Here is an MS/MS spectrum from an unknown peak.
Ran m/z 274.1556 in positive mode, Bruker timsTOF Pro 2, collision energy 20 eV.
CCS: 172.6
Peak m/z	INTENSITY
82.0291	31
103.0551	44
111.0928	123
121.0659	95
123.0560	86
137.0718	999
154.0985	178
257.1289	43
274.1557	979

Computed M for [M+H]+: 274.1556 - 1.0073 = 273.1483
12 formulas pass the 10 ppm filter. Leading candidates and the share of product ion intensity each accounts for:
C12H20FN3O3 -2.0 ppm, 97%
C15H19N3O2 +2.2 ppm, 100%
C10H20ClN7 +5.3 ppm, 97%
C8H16FN9O +7.8 ppm, 100%
Rather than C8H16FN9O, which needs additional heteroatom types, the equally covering C15H19N3O2 is selected (+2.2 ppm, RDBE 8).
Explained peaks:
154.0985 C7H12N3O+, loss of C8H8O
137.0718 C7H9N2O+, loss of C8H11NO
123.0560 C6H7N2O+, loss of C9H13NO
121.0659 C8H9O+, loss of C7H11N3O
111.0928 C6H11N2+, loss of C9H9NO2
Assign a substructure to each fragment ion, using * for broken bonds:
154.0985 *NC(=O)c1cn(C)nc1CC
137.0718 *C(=O)c1cn(C)nc1CC
121.0659 *C(CO)c1ccccc1
111.0928 *c1cn(C)nc1CC
Confirmed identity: 3-ethyl-N-(2-hydroxy-1-phenylethyl)-1-methyl-1H-pyrazole-4-carboxamide, C15H19N3O2, c1(CC)nn(C)cc1C(=O)NC(CO)c1ccccc1
Why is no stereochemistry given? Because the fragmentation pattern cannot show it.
